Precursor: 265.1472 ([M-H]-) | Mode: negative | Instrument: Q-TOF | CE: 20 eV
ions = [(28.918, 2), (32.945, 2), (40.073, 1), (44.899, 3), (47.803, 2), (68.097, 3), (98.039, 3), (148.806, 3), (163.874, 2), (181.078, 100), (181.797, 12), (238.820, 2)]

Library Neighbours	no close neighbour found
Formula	C13H19FN4O
Groups	amide, guanidine, benzene ring, aryl fluoride
Smiles	CCCNC(N)=NCCNC(=O)c1ccc(F)cc1
